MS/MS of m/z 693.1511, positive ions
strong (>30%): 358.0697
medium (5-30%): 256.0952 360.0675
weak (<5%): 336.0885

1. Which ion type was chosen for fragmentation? [2M+Na]+
2. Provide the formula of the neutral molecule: C14H16F3NO3S
3. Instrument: Bruker timsTOF Pro 2
4. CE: 20/40/60 eV combined
5. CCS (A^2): 239.9
